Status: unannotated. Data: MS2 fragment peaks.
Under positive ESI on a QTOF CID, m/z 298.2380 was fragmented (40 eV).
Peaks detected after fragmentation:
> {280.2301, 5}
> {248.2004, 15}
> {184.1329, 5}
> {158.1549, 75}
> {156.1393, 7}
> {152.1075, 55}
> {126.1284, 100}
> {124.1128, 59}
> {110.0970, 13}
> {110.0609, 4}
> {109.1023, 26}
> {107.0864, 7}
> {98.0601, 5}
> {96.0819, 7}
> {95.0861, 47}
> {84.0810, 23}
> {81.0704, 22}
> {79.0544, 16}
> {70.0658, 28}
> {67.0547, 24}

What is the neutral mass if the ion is [M+H]+? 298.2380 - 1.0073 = 297.2307 Da.
For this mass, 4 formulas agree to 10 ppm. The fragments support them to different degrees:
C17H31NO3 +1.1 ppm, 96%
C10H28FN7O2 +6.3 ppm, 15%
C15H28FN5 -7.2 ppm, 82%
C15H30F3NO +9.3 ppm, 15%
Since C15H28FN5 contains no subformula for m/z 158.1549, and C17H31NO3 yields C9H20NO+, the latter is preferred.
Best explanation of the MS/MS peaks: C17H31NO3 (+1.1 ppm, RDBE 3).
The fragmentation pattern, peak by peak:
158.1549 C9H20NO+, loss of C8H12O2
152.1075 C9H14NO+, loss of C8H18O2
126.1284 C8H16N+, loss of C9H16O3
124.1128 C8H14N+, loss of C9H18O3
95.0861 C7H11+, loss of C10H21NO3
Cleavage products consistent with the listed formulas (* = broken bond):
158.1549 *N1CCCCC(CCOC)C1
126.1284 *CCC1CCCCN(*)C1
124.1128 *CCC1CCCCN(*)C1
95.0861 *CC1(*)CCCCC1
In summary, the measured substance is COCCC1CCCCN(C(=O)CC2(O)CCCCC2)C1, of composition C17H31NO3.
